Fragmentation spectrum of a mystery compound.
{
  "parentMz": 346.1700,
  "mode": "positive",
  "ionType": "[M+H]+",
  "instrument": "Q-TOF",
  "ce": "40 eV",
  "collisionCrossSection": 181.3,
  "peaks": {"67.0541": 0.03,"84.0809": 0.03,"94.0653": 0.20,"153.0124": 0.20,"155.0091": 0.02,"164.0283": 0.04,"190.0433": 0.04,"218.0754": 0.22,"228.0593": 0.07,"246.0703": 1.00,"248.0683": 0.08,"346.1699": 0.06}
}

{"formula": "C17H23N5OS", "smiles": "O=C(C1CCCN(c2ncnc3sccc23)C1)N1CCC(N)CC1"}
